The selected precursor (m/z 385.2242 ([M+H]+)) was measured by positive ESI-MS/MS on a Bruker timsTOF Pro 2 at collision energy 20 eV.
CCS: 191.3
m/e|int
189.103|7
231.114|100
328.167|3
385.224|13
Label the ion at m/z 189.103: C11H13N2O+. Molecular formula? C21H28N4O3. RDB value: 10. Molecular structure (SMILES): C(C)Cn1c(=O)n(CCC(=O)N2CCCC2C(=O)NC2CC2)c2ccccc21.
